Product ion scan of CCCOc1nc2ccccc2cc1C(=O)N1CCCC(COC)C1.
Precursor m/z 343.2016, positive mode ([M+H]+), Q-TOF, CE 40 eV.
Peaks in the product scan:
Dominant, above 30% of base peak: 172.0399 [C10H6NO2+]
Intermediate, 5-30%: 116.0500 [C8H6N+], 174.0557 [C10H8NO2+], 214.0874 [C13H12NO2+]
Minor, below 5%: 128.0501 [C9H6N+], 130.1234 [C7H16NO+], 144.0450 [C9H6NO+], 186.0925 [C12H12NO+]
CCS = 183.2
